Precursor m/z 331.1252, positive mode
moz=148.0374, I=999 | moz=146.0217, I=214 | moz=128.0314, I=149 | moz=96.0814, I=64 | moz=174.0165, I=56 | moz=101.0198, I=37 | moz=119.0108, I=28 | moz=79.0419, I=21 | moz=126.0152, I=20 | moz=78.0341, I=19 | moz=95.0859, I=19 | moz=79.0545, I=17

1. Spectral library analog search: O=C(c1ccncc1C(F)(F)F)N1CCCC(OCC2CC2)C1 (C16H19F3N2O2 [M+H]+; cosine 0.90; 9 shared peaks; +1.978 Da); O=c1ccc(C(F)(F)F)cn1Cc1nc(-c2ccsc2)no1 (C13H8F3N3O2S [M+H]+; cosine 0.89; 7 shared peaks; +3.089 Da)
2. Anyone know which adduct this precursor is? [M+H]+
3. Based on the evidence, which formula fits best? C15H17F3N2O3
4. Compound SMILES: O=C(O)CCC1CCCN(C(=O)c2ccncc2C(F)(F)F)C1
5. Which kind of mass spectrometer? Bruker timsTOF Pro 2
6. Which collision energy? 60 eV
7. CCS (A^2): 168.5
